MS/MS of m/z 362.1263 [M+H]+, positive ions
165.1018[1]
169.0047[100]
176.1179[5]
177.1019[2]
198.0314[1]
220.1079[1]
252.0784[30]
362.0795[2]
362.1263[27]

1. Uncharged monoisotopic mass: 361.1193
2. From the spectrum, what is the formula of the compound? C18H20ClN3O3
3. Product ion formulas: 252.0784 C13H15ClNO2+; 176.1179 C10H14N3+; 169.0047 C8H6ClO2+
4. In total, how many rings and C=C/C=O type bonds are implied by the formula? 10
5. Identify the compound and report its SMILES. COc1ccc(Cl)cc1C(=O)N1CCC(COc2ccc(C)nn2)C1
6. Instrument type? Orbitrap ID-X
7. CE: 20% (normalized)
